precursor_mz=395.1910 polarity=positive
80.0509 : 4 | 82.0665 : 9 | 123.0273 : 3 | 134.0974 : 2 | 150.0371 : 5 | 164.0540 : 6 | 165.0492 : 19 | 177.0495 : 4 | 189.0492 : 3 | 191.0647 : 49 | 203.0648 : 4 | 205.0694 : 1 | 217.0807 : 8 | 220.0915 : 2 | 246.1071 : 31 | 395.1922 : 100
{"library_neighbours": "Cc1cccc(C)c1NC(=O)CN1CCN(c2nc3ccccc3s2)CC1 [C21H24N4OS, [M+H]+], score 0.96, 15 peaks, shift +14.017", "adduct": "[M+H]+", "neutral_mass": "394.1827", "formula": "C22H26N4OS", "fragments": "246.1071 C13H16N3S+; 217.0807 C12H13N2S+; 203.0648 C11H11N2S+; 191.0647 C10H11N2S+; 165.0492 C8H9N2S+; 150.0371 C8H8NS+; 82.0665 C5H8N+; 80.0509 C5H6N+", "rdbe": "12", "smiles": "Cc1ccc2sc(N3CCN(CC(=O)Nc4c(C)cccc4C)CC3)nc2c1", "instrument": "Bruker timsTOF Pro 2", "collision_energy": "stepped 20/40/60 eV", "ccs": "202.4"}
